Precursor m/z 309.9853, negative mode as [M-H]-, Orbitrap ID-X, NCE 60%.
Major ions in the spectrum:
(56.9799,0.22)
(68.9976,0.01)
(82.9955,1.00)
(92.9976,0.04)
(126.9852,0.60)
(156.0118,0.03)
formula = C12H9NO5S2
groups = carboxylic acid, amide, sulfonamide, benzene ring, thiophene
smiles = O=C(O)c1ccc(C(=O)NS(=O)(=O)c2ccccc2)s1
